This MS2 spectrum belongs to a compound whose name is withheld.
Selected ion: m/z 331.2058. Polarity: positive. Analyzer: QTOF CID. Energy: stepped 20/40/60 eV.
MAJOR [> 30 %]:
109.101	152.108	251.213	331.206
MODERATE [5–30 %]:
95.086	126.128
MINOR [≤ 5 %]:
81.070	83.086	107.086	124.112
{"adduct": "[M+H]+", "neutral_mass": "330.1977", "precursor_ion": "C16H31N2O3S+", "fragments": "251.213 C15H27N2O+, 152.108 C9H14NO+, 109.101 C8H13+", "formula": "C16H30N2O3S", "rdbe": "3", "groups": "urea, pyrrolidine", "smiles": "CCC(CC)(CNC(=O)N1CC2CCCCC2C1)S(C)(=O)=O", "name": "N-(2-ethyl-2-methanesulfonylbutyl)-octahydro-1H-isoindole-2-carboxamide"}
